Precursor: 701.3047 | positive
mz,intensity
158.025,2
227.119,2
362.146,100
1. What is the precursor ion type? [2M+Na]+
2. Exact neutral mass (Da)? 339.1583
3. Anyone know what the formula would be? C19H21N3O3
4. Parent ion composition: C38H42N6NaO6+
5. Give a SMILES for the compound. [nH]1c(C)ccc(C(=O)NC(CN2CCCC2=O)c2ccccc2)c1=O
6. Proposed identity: 6-methyl-2-oxo-N-[2-(2-oxopyrrolidin-1-yl)-1-phenylethyl]-1,2-dihydropyridine-3-carboxamide
7. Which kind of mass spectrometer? Bruker timsTOF Pro 2
8. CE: 40 eV
9. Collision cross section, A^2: 261.9
